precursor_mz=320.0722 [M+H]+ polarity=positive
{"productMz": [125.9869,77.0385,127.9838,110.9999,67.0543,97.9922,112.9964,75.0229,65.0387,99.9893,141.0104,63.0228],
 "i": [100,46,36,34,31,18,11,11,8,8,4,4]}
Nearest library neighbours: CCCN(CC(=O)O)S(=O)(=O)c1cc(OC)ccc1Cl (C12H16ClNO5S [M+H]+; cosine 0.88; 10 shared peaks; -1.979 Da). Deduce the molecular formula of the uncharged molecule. C13H18ClNO4S. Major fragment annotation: 141.0104 C7H6ClO+; 110.9999 C6H4Cl+; 77.0385 C6H5+; 75.0229 C6H3+; 67.0543 C5H7+; 65.0387 C5H5+; 63.0228 C5H3+. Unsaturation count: 5. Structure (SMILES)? COCC1CCC1NS(=O)(=O)c1cc(OC)ccc1Cl. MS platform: Bruker timsTOF Pro 2. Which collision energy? 60 eV. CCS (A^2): 164.8.
